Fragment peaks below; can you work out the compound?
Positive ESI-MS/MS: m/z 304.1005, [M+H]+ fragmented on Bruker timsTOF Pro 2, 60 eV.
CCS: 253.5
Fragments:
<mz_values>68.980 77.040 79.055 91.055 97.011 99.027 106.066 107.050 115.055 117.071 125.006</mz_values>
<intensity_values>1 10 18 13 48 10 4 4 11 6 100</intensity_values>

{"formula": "C16H17NO3S", "groups": "carboxylic acid; amide; benzene ring; thiophene", "smiles": "Cc1cscc1C(=O)NC(c1ccccc1)C(C)C(=O)O"}
